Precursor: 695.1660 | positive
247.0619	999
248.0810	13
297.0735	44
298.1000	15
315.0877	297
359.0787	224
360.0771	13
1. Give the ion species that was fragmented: [2M+Na]+
2. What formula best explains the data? C16H17ClN2O4
3. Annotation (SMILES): CN(C(=O)C1(C(=O)O)CC1)C1CCN(c2ccccc2Cl)C1=O
4. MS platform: Bruker timsTOF Pro 2
5. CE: 60 eV
6. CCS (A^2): 244.4
